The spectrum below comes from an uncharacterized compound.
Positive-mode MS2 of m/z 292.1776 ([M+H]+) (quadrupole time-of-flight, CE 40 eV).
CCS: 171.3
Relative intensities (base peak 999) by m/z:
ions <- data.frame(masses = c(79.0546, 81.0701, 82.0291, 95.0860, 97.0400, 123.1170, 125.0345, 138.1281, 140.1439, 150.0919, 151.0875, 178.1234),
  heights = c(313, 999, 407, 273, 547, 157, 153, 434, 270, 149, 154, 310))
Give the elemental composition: C14H21N5O2
Q: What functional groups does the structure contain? amide; pyrrolidine
What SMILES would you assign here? NC(=O)Cn1cc(C(=O)N2CCCC2C2CCCC2)nn1
